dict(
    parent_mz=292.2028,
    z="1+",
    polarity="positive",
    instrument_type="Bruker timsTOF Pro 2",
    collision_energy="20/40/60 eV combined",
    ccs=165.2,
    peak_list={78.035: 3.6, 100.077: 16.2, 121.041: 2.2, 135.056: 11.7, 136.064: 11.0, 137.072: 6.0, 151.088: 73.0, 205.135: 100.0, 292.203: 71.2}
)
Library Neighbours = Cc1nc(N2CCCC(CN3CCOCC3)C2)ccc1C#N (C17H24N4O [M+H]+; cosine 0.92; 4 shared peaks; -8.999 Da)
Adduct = [M+H]+
Neutral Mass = 291.1947
Formula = C16H25N3O2
Precursor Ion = C16H26N3O2+
Fragments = 205.135 C12H17N2O+, 151.088 C8H11N2O+, 137.072 C7H9N2O+, 136.064 C7H8N2O+, 135.056 C7H7N2O+, 100.077 C5H10NO+, 78.035 C5H4N+
Diagnostic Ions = 100.077 = methylene-morpholinium
Rdbe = 6
Smiles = COc1cccnc1N1CCCC(CN2CCOCC2)C1
